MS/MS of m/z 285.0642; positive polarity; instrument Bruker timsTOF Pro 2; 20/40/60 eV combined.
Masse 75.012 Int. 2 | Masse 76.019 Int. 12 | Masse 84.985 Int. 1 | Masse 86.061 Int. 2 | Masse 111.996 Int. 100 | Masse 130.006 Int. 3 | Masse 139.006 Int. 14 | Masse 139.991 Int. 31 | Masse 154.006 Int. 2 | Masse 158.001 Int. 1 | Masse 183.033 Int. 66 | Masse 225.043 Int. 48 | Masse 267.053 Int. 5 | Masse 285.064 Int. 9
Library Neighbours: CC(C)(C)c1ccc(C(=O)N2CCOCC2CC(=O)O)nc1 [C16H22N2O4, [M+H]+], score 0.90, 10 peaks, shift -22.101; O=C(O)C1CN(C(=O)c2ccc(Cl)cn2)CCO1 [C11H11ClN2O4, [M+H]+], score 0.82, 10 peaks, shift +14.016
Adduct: [M+H]+
Formula: C12H13ClN2O4
Name: 2-[4-(5-chloropyridine-2-carbonyl)morpholin-3-yl]acetic acid
Smiles: O1CCN(C(=O)c2ccc(Cl)cn2)C(CC(=O)O)C1
